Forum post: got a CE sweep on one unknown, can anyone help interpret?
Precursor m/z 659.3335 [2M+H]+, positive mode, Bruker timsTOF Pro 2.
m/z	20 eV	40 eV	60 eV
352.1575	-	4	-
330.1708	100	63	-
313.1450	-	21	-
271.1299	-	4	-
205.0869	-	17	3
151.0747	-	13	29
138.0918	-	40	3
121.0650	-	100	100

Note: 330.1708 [C19H24NO4+] is the top peak at low CE, replaced by 121.0650 [C8H9O+] once the energy is high.
Give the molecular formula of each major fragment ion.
330.1708 C19H24NO4+, 313.1450 C19H21O4+, 205.0869 C12H13O3+, 151.0747 C9H11O2+, 138.0918 C8H12NO+, 121.0650 C8H9O+
Which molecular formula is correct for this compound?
C19H23NO4
What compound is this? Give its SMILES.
COc1cccc(CNC(=O)CCc2ccc(OC)c(OC)c2)c1
